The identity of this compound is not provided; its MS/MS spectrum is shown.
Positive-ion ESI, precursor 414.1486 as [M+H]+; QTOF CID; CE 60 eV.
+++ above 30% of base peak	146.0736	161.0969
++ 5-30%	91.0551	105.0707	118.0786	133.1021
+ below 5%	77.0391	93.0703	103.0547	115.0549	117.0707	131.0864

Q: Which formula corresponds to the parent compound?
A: C21H23N3O4S
Q: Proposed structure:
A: Cc1ccc(S(=O)(=O)n2nc(OC(=O)c3ccc(C(C)(C)C)cc3)cc2N)cc1
Q: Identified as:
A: 5-amino-1-(4-methylbenzenesulfonyl)-1H-pyrazol-3-yl 4-tert-butylbenzoate
